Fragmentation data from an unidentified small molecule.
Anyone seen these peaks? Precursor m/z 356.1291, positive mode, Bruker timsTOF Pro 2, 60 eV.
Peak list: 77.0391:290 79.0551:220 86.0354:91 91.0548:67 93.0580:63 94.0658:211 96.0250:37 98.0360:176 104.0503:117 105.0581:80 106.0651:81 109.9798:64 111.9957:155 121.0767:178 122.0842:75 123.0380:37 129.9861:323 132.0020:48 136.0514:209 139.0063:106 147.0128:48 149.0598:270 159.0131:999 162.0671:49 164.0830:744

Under [M+H]+, neutral M equals 356.1291 - 1.0073 = 355.1218 Da.
79 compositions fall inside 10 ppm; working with C15H19ClFN5O2 (+2.0 ppm; RDBE 8).
Product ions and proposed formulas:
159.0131 C6H5ClFN2+, loss of C9H15N3O2
147.0128 C5H5ClFN2+, loss of C10H15N3O2
129.9861 C5H2ClFN+, loss of C10H18N4O2
86.0354 C2H4N3O+, loss of C13H16ClFN2O
77.0391 C6H5+, loss of C9H15ClFN5O2
Rough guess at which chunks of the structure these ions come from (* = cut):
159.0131 *CNc1ncc(Cl)cc1F
147.0128 *Nc1ncc(Cl)cc1F
129.9861 *c1ncc(Cl)cc1F
86.0354 *c1n[nH]c(=O)n1*
Answer: C15H19ClFN5O2, CCn1c(C2CC(O)C(CNc3ncc(Cl)cc3F)C2)n[nH]c1=O
